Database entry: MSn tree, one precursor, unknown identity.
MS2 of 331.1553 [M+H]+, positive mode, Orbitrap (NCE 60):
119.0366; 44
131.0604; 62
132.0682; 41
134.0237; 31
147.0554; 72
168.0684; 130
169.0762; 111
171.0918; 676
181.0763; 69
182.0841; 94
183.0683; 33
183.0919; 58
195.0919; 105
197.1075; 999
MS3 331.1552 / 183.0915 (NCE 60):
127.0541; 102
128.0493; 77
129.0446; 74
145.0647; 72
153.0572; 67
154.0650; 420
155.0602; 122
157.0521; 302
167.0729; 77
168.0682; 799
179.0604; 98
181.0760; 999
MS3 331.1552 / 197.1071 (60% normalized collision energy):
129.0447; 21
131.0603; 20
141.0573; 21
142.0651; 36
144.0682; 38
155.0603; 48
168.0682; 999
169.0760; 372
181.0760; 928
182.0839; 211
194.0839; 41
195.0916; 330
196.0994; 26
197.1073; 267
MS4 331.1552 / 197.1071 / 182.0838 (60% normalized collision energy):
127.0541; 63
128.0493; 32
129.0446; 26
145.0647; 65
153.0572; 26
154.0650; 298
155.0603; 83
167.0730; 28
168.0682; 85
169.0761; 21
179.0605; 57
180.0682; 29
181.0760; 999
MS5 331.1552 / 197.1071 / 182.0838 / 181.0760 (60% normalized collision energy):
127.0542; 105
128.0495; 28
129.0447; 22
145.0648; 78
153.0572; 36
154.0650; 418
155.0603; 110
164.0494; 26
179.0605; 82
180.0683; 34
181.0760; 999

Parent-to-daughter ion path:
C20H19N4O+, minus C8H8N2O gives C12H11N2+
C20H19N4O+, minus C7H6N2O gives C13H13N2+, minus CH3 gives C12H10N2+, minus H gives C12H9N2+
formula: C20H18N4O
smiles: c1cnc2nc(C3CCN(c4nccc5occc45)CC3)ccc2c1
